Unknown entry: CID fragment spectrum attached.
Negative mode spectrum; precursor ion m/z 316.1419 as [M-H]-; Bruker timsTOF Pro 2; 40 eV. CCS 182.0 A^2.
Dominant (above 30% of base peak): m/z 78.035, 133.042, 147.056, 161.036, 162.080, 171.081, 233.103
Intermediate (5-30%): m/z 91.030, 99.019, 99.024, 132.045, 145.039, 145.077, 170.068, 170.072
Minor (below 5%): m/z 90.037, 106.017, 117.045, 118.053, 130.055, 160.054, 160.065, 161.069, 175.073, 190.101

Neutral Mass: 317.1488
Precursor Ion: C15H18N5O3-
Fragments: 233.103 C11H13N4O2-; 147.056 C8H7N2O-; 133.042 C7H5N2O-
Formula: C15H19N5O3
Rdbe: 9
Groups: amide, imide, nitrile, urea
Smiles: C=CCNC(=O)NC(=O)Cn1nc(CC)c(CC)c(C#N)c1=O
